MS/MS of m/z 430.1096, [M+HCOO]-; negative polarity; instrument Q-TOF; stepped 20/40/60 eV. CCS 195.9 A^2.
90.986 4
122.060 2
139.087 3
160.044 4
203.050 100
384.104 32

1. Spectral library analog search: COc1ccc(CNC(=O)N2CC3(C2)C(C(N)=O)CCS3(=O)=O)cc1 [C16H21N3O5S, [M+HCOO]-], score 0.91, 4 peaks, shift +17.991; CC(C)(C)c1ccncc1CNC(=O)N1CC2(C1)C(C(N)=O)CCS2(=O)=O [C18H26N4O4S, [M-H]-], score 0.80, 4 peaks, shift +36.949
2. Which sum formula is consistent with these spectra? C16H20FN3O5S
3. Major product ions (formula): 384.104 C16H19FN3O5S-; 203.050 C7H11N2O3S-; 90.986 C2H3O2S-
4. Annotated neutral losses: CH2O2 (formic acid from the adduct) to 384.104
5. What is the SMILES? COc1ccc(CNC(=O)N2CC3(C2)C(C(N)=O)CCS3(=O)=O)c(F)c1
